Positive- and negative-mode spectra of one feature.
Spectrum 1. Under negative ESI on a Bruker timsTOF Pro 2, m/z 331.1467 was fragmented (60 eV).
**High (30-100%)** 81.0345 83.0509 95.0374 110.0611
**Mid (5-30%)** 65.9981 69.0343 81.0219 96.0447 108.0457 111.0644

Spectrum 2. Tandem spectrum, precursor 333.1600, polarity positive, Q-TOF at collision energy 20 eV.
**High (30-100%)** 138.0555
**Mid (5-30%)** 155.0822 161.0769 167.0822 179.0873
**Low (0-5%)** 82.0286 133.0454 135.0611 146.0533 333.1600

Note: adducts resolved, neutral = 332.1540 from 331.1467 as [M-H]-; 332.1527 from 333.1600 as [M+H]+.
Composition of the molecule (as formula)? C18H21FN2O3
Product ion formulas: from the [M-H]- precursor, 110.0611 C6H8NO-, 108.0457 C6H6NO-, 95.0374 C5H5NO-, 83.0509 C5H7O-, 81.0345 C5H5O-
Structural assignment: CCc1onc(C)c1C(=O)NCC1CCOC1c1ccc(F)cc1
